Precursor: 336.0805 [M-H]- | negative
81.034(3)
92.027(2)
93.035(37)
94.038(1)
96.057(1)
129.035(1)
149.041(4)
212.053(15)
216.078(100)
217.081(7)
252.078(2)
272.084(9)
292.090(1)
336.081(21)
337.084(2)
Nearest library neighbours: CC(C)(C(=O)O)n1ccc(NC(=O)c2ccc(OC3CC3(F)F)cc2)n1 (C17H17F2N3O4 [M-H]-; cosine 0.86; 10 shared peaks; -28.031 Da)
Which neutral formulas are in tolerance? C15H13F2N3O4 (+1.1 ppm), C9H15F4N3O6 (-5.7 ppm), C12H23Cl2F2NOS (+9.6 ppm), C10H20ClN7S2 (-9.6 ppm), C18H15ClF3N (+9.7 ppm); 86 CHNOPSFCl formulas within 10 ppm
From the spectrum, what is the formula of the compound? C15H13F2N3O4
Which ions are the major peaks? 272.084 C14H11FN3O2-, 216.078 C11H10N3O2-, 212.053 C10H8F2NO2-, 149.041 C9H6FO-
Structure, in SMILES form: O=C(O)Cn1ccc(NC(=O)c2ccc(OC3CC3(F)F)cc2)n1
Which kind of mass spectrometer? Bruker timsTOF Pro 2
Energy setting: 20/40/60 eV combined
CCS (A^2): 167.7
